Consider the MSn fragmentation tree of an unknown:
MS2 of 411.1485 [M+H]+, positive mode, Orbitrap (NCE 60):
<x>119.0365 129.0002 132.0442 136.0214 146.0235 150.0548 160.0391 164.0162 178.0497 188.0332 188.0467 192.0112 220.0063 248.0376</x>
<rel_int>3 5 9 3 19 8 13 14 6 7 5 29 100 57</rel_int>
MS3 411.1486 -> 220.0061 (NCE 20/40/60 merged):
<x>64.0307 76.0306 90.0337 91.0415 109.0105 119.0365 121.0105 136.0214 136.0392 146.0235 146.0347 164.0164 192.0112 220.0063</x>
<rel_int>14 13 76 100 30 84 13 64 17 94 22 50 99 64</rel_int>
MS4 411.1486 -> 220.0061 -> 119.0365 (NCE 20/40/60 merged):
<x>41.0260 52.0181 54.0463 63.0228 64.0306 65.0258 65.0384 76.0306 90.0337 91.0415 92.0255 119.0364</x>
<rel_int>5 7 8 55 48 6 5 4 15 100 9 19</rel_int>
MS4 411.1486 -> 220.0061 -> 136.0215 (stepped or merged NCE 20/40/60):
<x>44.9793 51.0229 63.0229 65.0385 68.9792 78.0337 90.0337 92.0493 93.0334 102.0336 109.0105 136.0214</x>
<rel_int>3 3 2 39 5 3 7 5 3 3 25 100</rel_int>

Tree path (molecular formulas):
C21H23N4O3S+ -(C11H17N3)-> C10H6NO3S+ -(C3HO2S)-> C7H5NO+
Formula	C21H22N4O3S
Smiles	O=C(Nc1cccc(C(=O)N2CCN(c3ccccn3)CC2)c1)C1=CSCCO1
Name	N-{3-[4-(PYRIDIN-2-YL)PIPERAZINE-1-CARBONYL]PHENYL}-5,6-DIHYDRO-1,4-OXATHIINE-2-CARBOXAMIDE
